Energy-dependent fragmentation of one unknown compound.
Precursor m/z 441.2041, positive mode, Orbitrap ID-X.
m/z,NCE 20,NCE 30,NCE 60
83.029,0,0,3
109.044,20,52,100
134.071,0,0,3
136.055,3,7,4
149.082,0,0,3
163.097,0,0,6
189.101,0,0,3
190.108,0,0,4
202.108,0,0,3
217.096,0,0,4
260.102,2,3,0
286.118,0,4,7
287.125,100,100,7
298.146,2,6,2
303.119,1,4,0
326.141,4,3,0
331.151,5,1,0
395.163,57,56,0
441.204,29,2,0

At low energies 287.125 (C13H15N6O2+) dominates the spectrum; 109.044 (C7H6F+) does so at high energies.
Q: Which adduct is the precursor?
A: [M+H]+
Q: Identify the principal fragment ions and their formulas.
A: 395.163 C20H20FN6O2+, 287.125 C13H15N6O2+, 109.044 C7H6F+
Q: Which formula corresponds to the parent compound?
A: C22H25FN6O3
Q: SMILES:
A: c12nc(-n3nc(C)cc3C)n(Cc3ccccc3F)c1c(=O)n(CCOCC)c(=O)n2C
